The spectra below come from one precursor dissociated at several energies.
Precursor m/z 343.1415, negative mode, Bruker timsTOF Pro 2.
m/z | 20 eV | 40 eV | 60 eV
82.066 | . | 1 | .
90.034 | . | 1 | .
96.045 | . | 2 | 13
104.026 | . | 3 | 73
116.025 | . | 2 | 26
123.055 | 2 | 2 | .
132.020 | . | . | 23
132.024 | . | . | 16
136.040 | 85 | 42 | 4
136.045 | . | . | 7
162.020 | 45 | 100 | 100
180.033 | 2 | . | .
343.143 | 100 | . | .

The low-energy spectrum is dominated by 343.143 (C17H19N4O4-), the high-energy spectrum by 162.020 (C8H4NO3-).
ADDUCT	[M-H]-
FRAGMENTS	162.020 C8H4NO3-, 136.040 C7H6NO2-, 96.045 C5H6NO-
FORMULA	C17H20N4O4
SMILES	O=C(Cc1cccc([N+](=O)[O-])c1)N1CCOC(C)(c2cnn(C)c2)C1
